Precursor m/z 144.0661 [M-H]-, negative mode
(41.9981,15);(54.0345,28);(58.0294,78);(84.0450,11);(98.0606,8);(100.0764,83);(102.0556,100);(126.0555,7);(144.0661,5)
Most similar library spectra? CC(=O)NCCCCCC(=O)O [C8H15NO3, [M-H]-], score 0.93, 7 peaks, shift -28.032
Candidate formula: C6H11NO3
Give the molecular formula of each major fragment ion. 102.0556 C4H8NO2-, 100.0764 C5H10NO-, 58.0294 C2H4NO-
Compound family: Amino acids, peptides, and analogues
npclassifier: Fatty acids / Fatty Acids and Conjugates / Unsaturated fatty acids
What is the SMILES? CC(=O)NCCCC(=O)O
Structure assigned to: 4-Acetamidobutyric acid
Family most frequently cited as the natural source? Hominidae
Which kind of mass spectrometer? Orbitrap ID-X
Which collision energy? NCE 30%
